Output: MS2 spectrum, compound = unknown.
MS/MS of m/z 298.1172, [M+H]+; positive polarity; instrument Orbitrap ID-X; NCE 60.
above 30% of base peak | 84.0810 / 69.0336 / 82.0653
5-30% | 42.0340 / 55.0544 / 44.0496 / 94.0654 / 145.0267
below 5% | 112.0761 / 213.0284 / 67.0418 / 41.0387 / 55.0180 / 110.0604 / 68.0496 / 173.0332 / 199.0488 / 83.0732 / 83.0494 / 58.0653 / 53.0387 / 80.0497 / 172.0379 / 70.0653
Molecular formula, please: C14H14F3N3O. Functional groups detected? tertiary amine, benzene ring, pyrrolidine, trifluoromethyl. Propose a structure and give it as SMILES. c1c(-c2noc(C3CCN(C)C3)n2)cccc1C(F)(F)F.
